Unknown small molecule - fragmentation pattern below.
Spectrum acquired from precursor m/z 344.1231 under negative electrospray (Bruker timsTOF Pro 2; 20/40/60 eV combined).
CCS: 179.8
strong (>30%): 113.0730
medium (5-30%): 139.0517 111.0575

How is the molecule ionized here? [M-H]-
Empirical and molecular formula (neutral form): C15H18F3N3O3
SMILES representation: COc1ccc(CNC(=O)NCC(=O)NC2CC2)c(C(F)(F)F)c1
